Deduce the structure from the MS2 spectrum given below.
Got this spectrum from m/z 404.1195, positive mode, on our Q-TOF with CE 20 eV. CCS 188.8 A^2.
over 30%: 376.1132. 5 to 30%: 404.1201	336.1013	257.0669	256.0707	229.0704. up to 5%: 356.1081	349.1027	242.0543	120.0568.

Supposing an [M+H]+ ion, M works out to 404.1195 - 1.0073 = 403.1122 Da.
formula_candidates=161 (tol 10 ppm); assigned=C16H12F3N9O; error=+1.3 ppm; rdbe=14
Subformula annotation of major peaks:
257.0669 C10H8F3N4O+, loss of C6H5N5
256.0707 C11H9F3N3O+, loss of C5H4N6
242.0543 C10H7F3N3O+, loss of C6H6N6
229.0704 C9H8F3N4+, loss of C7H5N5O
Record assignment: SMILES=c1(N2CCC(c3nc(-c4ccncc4)no3)(C(F)(F)F)C2)nccn2nnnc12; formula=C16H12F3N9O
